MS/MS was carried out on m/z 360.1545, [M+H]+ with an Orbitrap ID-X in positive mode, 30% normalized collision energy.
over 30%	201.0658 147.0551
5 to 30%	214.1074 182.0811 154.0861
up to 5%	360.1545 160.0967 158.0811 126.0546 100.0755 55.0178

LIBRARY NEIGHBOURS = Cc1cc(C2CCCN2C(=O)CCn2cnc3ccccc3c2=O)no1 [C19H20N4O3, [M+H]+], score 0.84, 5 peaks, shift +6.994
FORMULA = C18H21N3O5
FRAGMENTS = 214.1074 C10H16NO4+, 201.0658 C11H9N2O2+, 182.0811 C9H12NO3+, 154.0861 C8H12NO2+, 147.0551 C8H7N2O+
SMILES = COC(=O)C1CC(OC)CN1C(=O)CCn1cnc2ccccc2c1=O
